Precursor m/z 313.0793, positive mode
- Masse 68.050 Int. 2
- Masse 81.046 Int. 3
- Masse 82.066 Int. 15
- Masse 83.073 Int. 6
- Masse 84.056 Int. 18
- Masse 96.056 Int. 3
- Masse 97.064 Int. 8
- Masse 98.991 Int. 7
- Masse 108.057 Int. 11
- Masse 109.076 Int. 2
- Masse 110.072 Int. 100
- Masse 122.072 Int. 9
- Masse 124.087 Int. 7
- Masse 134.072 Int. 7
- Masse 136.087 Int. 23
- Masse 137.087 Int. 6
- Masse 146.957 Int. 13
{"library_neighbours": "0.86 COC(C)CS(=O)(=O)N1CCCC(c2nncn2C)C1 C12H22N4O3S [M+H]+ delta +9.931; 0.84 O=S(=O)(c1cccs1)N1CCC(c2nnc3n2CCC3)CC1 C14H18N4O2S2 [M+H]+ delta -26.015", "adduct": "[M+H]+", "neutral_mass": "312.0715", "candidate_formulas": "C12H16N4O2S2 (+1.8 ppm), C14H17ClN2O2S (+6.7 ppm), C15H18FO2PS (-9.3 ppm); 72 CHNOPSFCl formulas within 10 ppm", "formula": "C12H16N4O2S2", "smiles": "Cn1cnnc1C1CCCN(S(=O)(=O)c2cccs2)C1", "instrument": "Bruker timsTOF Pro 2", "collision_energy": "60 eV", "ccs": "163.4"}
